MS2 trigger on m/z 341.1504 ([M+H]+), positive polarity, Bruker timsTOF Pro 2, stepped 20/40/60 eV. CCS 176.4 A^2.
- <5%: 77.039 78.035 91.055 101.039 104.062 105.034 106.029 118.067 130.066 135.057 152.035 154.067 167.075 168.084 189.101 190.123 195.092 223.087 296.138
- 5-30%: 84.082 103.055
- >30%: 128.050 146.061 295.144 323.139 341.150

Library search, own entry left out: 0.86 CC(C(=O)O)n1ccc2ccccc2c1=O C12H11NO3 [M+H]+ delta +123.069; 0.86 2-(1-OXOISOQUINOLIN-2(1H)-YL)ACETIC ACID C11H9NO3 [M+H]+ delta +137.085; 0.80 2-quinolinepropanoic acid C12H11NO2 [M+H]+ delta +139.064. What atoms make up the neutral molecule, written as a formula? C19H20N2O4. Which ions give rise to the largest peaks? 323.139 C19H19N2O3+; 295.144 C18H19N2O2+; 146.061 C9H8NO+; 128.050 C9H6N+; 84.082 C5H10N+. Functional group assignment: carboxylic acid, amide, benzene ring, pyridine, morpholine. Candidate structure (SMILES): CC1(C)COC(c2ccccc2)CN1C(=O)c1ccc(C(=O)O)nc1.
